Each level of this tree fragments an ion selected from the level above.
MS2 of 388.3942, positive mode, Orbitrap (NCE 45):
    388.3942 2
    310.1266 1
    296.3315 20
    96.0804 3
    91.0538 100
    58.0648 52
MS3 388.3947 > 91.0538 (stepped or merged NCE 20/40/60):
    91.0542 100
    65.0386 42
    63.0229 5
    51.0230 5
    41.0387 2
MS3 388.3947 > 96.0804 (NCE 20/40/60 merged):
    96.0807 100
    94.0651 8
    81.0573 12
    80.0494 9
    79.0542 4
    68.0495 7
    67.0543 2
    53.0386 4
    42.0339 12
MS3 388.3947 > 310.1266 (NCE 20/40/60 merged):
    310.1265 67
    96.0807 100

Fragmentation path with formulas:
C27H50N+ -(C20H43N)-> C7H7+
1. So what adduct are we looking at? [M]+
2. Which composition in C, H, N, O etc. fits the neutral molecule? C27H50N+
3. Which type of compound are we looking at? Benzenoids > Benzene and substituted derivatives > Phenylmethylamines
4. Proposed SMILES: CCCCCCCCCCCCCCCCCC[N+](C)(C)Cc1ccccc1
5. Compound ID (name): N-Benzyldimethylstearyl ammonium
